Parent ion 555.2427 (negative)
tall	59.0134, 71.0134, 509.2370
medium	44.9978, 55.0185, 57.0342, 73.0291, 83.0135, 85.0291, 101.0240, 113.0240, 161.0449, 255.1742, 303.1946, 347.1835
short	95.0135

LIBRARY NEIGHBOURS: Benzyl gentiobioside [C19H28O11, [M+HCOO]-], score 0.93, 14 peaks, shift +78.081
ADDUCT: [M+HCOO]-
CANDIDATE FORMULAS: C16H32F6N10S (+1.7 ppm), C19H41ClF2N4O5S (-1.8 ppm), C24H41Cl2FN2O4 (+3.4 ppm), C26H38O10 (-3.9 ppm); 137 CHNOPSFCl formulas within 5 ppm
FORMULA: C26H38O10
FRAGMENTS: 509.2370 C26H37O10-, 303.1946 C19H27O3-, 161.0449 C6H9O5-, 101.0240 C4H5O3-, 85.0291 C4H5O2-, 73.0291 C3H5O2-, 71.0134 C3H3O2-, 59.0134 C2H3O2-
NEUTRAL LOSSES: CH2O2 (formic acid from the adduct) to 509.2370
CLASS: Lipids and lipid-like molecules > Prenol lipids > Terpene glycosides
SMILES: CC12CCC(O)C(C)(COC3OC(CO)C(O)C(O)C3O)C1CCC(=C)C2C(=O)CC1=CCOC1=O
INSTRUMENT: Orbitrap ID-X, MSn scans merged into one pseudo-MS2
COLLISION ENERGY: NCE 15/20/40/60 merged
